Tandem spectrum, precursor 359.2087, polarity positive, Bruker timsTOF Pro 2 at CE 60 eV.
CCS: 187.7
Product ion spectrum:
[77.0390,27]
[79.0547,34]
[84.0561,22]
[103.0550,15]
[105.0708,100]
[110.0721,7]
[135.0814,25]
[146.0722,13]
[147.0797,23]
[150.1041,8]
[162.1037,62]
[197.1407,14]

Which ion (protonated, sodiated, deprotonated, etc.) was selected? [M+H]+
Theoretical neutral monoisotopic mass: 358.2005
State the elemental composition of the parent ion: C19H27N4O3+
MolecularFormula: C19H26N4O3
Propose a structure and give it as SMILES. COc1ccc(C)cc1CC(=O)NCC1CC(c2nncn2C)CC1O
